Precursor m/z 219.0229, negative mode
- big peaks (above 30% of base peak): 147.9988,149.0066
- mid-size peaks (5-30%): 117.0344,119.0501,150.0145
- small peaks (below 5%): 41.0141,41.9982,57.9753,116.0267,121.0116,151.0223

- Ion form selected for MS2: [M-H]-
- Candidate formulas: C10H8N2O2S (-2.1 ppm), C8H2F2N6 (-3.3 ppm), C5H8F4N2OS (+3.8 ppm); 12 CHNOPSFCl formulas within 5 ppm
- Anyone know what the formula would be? C10H8N2O2S
- Assigned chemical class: 1-hydroxy-2-unsubstituted benzenoids
- Which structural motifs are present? phenol, thioether, benzene ring
- What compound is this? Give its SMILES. NC1=NC(=O)C(=Cc2ccc(O)cc2)S1
- Instrument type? Orbitrap ID-X
- Energy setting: NCE 60
